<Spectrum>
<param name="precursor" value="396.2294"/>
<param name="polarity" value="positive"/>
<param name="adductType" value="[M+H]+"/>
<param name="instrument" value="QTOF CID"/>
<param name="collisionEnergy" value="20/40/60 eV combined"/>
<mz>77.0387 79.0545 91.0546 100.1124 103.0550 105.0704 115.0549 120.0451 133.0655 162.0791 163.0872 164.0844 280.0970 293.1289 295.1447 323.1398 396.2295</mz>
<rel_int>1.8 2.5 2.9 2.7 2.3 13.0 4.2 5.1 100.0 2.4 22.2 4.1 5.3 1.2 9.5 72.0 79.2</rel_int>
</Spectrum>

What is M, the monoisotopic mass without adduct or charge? 395.2209. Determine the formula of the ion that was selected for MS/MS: C23H30N3O3+. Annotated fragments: 323.1398 C19H19N2O3+, 295.1447 C18H19N2O2+, 163.0872 C9H11N2O+, 133.0655 C9H9O+, 105.0704 C8H9+. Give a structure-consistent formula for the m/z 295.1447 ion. C18H19N2O2+. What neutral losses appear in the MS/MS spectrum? C4H11N (diethylamine) to 323.1398. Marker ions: 91.0546 = benzyl/tropylium. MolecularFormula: C23H29N3O3. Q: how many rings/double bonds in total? 11. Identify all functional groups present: amide; tertiary amine; benzene ring. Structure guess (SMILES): c1cc(NC(=O)C2OCCc3ccccc32)ccc1C(=O)NCCN(CC)CC.
